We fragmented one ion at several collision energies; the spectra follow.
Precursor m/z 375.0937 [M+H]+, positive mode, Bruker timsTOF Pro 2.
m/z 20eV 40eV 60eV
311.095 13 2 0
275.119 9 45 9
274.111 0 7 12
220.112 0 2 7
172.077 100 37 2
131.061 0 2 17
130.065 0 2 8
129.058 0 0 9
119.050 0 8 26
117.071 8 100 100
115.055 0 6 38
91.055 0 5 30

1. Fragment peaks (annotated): 311.095 C18H16ClN2O+; 275.119 C18H15N2O+; 172.077 C11H10NO+; 91.055 C7H7+
2. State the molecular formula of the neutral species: C19H19ClN2O2S
3. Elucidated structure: Cc1ccc(-c2cnc(CNc3cc(CS(C)=O)ccc3Cl)o2)cc1
